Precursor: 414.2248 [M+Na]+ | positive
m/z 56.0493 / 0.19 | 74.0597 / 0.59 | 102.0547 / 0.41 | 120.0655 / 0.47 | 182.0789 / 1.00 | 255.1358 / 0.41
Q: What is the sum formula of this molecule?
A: C22H33NO5
Q: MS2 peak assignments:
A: 255.1358 C15H20NaO2+, 182.0789 C7H13NNaO3+, 74.0597 C3H8NO+
Q: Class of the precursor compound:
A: Organoheterocyclic compounds / Naphthofurans
Q: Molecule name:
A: Purpuride
Q: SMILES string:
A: CC(=O)NC(C(=O)OC1CCC(C)(C)C2CCC3=C(COC3=O)C12C)C(C)C
Q: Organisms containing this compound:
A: Penicillium purpurogenum
Q: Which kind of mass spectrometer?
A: Orbitrap ID-X
Q: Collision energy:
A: NCE 45
